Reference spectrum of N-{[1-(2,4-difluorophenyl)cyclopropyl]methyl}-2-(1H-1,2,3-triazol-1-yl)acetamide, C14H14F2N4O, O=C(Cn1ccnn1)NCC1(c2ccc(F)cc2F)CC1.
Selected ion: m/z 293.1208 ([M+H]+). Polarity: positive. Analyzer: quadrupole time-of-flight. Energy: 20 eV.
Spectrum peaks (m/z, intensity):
ABUNDANT at m/z 293.122 [C14H15F2N4O+],167.067 [C10H9F2+].
LESS ABUNDANT at m/z 224.089 [C12H12F2NO+],139.036 [C8H5F2+],127.036 [C7H5F2+].
LOW ABUNDANCE at m/z 99.056,179.067.
